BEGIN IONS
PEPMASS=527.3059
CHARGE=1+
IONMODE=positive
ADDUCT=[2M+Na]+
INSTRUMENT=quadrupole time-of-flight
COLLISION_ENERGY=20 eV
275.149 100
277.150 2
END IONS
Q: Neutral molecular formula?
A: C12H20N4O2
Q: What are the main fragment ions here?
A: 275.149 C12H20N4NaO2+
Q: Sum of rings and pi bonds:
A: 5
